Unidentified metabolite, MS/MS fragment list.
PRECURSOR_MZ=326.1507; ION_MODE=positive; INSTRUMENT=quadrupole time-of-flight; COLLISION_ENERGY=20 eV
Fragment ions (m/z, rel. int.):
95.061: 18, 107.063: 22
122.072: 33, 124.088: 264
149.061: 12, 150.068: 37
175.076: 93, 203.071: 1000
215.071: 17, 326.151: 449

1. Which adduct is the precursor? [M+H]+
2. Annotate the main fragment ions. 203.071 C12H11O3+, 175.076 C11H11O2+, 150.068 C7H8N3O+, 124.088 C6H10N3+, 122.072 C6H8N3+
3. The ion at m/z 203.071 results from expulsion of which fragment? C6H9N3
4. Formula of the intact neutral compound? C18H19N3O3
5. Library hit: 5-[2-(2,3-dihydro-1,4-benzodioxin-6-yl)cyclopropanecarbonyl]-1H,4H,5H,6H,7H-pyrazolo[4,3-c]pyridine
6. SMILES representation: c12[nH]ncc1CN(C(=O)C1CC1c1ccc3c(c1)OCCO3)CC2
